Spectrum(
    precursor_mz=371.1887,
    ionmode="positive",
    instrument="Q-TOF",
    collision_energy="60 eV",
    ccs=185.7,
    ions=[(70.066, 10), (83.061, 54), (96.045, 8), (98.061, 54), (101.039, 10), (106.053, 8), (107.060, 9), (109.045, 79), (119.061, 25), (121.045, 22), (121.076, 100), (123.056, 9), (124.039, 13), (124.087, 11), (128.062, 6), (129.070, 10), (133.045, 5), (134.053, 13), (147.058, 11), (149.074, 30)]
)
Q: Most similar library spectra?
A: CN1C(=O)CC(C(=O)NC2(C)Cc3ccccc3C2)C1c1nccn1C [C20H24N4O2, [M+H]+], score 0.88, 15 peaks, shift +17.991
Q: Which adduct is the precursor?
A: [M+H]+
Q: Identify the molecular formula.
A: C20H23FN4O2
Q: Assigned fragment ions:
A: 121.076 C7H9N2+; 109.045 C7H6F+; 83.061 C4H7N2+
Q: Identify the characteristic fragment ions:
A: 109.045 = fluorobenzyl, 70.066 = pyrrolinium (proline/pyrrolidine immonium)
Q: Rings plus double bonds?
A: 11
Q: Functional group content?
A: amide; lactam; benzene ring; imidazole; aryl fluoride
Q: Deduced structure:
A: CN1C(=O)CC(C(=O)NCC2(c3cccc(F)c3)CC2)C1c1nccn1C
